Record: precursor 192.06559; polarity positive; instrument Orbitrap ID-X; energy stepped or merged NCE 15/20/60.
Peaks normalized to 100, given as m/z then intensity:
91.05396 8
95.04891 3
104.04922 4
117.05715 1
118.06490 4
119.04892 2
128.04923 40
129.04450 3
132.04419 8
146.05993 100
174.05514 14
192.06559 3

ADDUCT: [M+H]+
NEUTRAL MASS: 191.0582
DIAGNOSTIC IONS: 91.05396 = benzyl/tropylium
FORMULA: C10H9NO3
RDBE: 7
SMILES: c12ccccc1NC(=O)C2CC(=O)O
NAME: Oxindole-3-acetic acid
